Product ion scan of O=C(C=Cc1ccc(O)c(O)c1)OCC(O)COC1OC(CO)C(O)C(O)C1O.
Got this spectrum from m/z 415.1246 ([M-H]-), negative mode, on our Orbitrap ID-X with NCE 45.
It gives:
strong (>30%): 135.044 161.023 179.034
medium (5-30%): 44.998 101.024 285.039
weak (<5%): 59.013 71.013 89.024 113.024 133.029 283.023 284.031 415.124
